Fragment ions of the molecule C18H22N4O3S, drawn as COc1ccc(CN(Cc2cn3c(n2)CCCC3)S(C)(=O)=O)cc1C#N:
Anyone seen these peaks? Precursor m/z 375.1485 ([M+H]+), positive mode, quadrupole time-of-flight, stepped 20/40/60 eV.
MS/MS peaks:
91.054 → 86 "C7H7+"
107.061 → 23 "C6H7N2+"
118.065 → 21 "C8H8N+"
119.049 → 22 "C8H7O+"
120.068 → 24 "C7H8N2+"
135.092 → 999 "C8H11N2+"
146.060 → 234 "C9H8NO+"
375.149 → 442 "C18H23N4O3S+"
Collision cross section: 179.8
